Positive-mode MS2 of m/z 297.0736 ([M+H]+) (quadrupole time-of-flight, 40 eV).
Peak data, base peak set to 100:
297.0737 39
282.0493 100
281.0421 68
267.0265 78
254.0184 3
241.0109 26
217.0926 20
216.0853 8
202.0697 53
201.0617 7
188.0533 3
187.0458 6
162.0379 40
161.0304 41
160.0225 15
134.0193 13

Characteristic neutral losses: CH3 (a methyl radical) to 282.0493; C4H8 (butene) to 241.0109. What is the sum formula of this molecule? C13H16N2O2S2. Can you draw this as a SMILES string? CC(C)(C)c1nc(-c2ccc(S(N)(=O)=O)cc2)cs1.
